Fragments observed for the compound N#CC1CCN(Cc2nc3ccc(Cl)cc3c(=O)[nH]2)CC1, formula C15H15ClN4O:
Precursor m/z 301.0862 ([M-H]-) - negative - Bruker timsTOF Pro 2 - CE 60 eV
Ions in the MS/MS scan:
                      m/z    relative abundance (%)
                  220.028                         4
                  218.013                         9
                  205.017                         3
                  203.998                         5
                  192.009                       100
                  191.002                        25
                  179.001                         3
                  177.994                         5
                  169.029                         7
                  164.014                         3
                  157.040                         8
                  156.033                         8
                  149.999                        13
                  148.992                         2
                  114.021                         4
